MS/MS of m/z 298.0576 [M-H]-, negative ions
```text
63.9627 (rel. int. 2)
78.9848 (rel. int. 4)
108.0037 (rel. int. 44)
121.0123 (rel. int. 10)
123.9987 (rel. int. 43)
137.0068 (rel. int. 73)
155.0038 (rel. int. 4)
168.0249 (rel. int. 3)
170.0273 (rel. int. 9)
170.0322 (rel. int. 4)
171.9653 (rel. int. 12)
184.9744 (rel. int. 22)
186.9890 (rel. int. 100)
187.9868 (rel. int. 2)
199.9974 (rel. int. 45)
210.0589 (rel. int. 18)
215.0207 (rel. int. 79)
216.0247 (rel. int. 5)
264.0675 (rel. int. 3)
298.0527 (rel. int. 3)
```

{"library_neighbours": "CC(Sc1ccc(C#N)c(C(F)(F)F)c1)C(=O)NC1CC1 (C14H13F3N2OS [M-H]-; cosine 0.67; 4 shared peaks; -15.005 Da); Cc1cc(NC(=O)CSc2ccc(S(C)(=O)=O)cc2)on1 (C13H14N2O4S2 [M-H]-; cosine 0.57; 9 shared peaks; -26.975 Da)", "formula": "C13H17NO3S2", "precursor_ion": "C13H16NO3S2-", "fragments": "215.0207 C9H11O2S2-; 199.9974 C8H8O2S2-; 186.9890 C7H7O2S2-; 137.0068 C7H5OS-; 108.0037 C6H4S-", "smiles": "C=CCNC(=O)C(C)Sc1ccc(S(C)(=O)=O)cc1", "instrument": "Bruker timsTOF Pro 2", "collision_energy": "stepped 20/40/60 eV", "ccs": "170.2"}
